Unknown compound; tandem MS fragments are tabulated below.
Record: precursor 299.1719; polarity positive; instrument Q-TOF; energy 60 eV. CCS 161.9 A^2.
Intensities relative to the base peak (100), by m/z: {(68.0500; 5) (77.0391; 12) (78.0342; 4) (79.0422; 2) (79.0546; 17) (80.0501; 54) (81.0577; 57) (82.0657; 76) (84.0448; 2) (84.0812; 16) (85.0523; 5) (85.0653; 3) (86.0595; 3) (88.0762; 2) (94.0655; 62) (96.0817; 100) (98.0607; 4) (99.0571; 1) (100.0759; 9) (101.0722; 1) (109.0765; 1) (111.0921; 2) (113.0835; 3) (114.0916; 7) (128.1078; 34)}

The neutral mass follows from [M+H]+ as 299.1719 - 1.0073 = 298.1646 Da.
Mass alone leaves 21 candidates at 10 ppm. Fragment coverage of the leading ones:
C13H22N4O4 +1.7 ppm, 100%
C14H18N8 -2.7 ppm, 92%
C14H23FN4S +6.3 ppm, 92%
C11H19FN8O -6.6 ppm, 100%
C13H23ClN6 -8.9 ppm, 92%
Tied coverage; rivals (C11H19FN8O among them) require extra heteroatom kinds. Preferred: C13H22N4O4, +1.7 ppm, RDBE 5.
Explained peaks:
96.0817 C6H10N+, loss of C7H13N3O4
94.0655 C6H8N+, loss of C7H15N3O4
82.0657 C5H8N+, loss of C8H15N3O4
81.0577 C5H7N+, loss of C8H16N3O4
80.0501 C5H6N+, loss of C8H17N3O4
Solution: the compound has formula C13H22N4O4 and SMILES COC1CC(CN(C)C(=O)Cn2nc(C)oc2=O)N(C)C1.
